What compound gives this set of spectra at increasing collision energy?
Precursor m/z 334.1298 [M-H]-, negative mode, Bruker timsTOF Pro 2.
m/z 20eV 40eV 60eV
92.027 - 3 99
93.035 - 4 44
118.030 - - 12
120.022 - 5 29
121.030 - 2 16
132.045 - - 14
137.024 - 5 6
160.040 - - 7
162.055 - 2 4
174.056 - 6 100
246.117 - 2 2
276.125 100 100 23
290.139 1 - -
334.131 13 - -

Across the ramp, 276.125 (C15H18NO4-) is the base peak at the low end and 174.056 (C10H8NO2-) at the high end.
Question: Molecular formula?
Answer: C17H21NO6
Question: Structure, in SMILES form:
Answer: O=C(c1ccc(OCC(=O)O)cc1)N1CCOCC1C1CCCO1
